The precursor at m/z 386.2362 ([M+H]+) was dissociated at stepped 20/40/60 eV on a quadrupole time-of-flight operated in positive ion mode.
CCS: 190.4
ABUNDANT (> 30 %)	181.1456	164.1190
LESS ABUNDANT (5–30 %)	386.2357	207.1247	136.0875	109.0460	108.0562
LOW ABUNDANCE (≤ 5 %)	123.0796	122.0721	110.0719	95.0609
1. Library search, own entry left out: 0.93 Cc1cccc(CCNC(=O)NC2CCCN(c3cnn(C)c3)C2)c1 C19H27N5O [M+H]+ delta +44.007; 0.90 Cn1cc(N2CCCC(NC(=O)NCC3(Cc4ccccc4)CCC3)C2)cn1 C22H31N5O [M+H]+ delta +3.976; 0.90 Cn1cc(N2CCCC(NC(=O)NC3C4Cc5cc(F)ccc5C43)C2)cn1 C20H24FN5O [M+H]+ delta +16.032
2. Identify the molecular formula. C21H28FN5O
3. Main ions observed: 207.1247 C10H15N4O+, 136.0875 C7H10N3+, 109.0460 C7H6F+
4. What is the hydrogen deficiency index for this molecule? 10
5. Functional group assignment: urea, benzene ring, piperidine, pyrazole, aryl fluoride
6. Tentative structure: Cn1cc(N2CCCC(NC(=O)NC3(Cc4cccc(F)c4)CCC3)C2)cn1
